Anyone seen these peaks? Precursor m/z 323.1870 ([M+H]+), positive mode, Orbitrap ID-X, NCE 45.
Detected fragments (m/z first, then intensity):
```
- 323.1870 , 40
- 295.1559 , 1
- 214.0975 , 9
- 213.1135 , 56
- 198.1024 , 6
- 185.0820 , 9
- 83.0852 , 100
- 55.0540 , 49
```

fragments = 213.1135 C12H13N4+, 83.0852 C6H11+, 55.0540 C4H7+
formula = C19H22N4O
groups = benzene ring; pyrazole
smiles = CCn1nccc1-c1cccc(-c2noc(C3CCCCC3)n2)c1
name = 5-cyclohexyl-3-[3-(1-ethyl-1H-pyrazol-5-yl)phenyl]-1,2,4-oxadiazole
